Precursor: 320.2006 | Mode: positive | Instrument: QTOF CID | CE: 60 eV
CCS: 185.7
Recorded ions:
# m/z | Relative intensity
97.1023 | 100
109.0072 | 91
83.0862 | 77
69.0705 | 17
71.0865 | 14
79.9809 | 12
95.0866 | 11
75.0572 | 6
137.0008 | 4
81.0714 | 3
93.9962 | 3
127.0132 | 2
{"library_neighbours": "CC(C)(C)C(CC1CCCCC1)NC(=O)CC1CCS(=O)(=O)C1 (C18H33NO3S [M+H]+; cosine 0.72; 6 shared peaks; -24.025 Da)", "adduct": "[M+H]+", "neutral_mass": "319.1930", "formula": "C14H29N3O3S", "fragments": "137.0008 C2H5N2O3S+, 97.1023 C7H13+, 95.0866 C7H11+, 83.0862 C6H11+, 79.9809 H2NO2S+, 75.0572 C2H7N2O+, 71.0865 C5H11+, 69.0705 C5H9+", "smiles": "CCC(C)(C)C1CCC(NC(=O)CNS(=O)(=O)NC)CC1"}
